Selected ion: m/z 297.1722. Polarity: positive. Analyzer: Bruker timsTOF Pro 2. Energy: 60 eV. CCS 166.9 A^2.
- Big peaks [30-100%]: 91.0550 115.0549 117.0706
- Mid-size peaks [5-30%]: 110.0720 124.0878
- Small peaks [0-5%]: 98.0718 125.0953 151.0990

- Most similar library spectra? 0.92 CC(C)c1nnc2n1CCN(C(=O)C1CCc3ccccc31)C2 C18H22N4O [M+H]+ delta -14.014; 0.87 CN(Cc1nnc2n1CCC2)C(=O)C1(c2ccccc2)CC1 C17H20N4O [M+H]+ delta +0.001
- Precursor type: [M+H]+
- Formula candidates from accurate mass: C11H22F2N4O3 (-3.6 ppm), C17H20N4O (+4.1 ppm), C14H30ClO2P (-7.7 ppm); 20 CHNOPSFCl formulas within 10 ppm
- MolecularFormula: C17H20N4O
- What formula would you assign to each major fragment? 117.0706 C9H9+; 115.0549 C9H7+; 91.0550 C7H7+
- Structure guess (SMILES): CCc1nnc2n1CCN(C(=O)C1CCc3ccccc31)C2
